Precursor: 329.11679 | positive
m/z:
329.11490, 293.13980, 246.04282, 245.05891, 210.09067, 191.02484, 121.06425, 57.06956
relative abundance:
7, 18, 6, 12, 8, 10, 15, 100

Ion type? [M+H]+. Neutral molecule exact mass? 328.1091. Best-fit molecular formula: C17H17ClN4O. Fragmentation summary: 293.13980 C17H17N4O+; 245.05891 C12H10ClN4+; 57.06956 C4H9+. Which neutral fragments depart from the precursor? ClH (hydrogen chloride) to 293.13980. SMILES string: CC(C)(C)C(=O)Nc1cc2nn(-c3ccccc3)nc2cc1Cl. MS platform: Orbitrap ID-X. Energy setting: 45% (normalized).
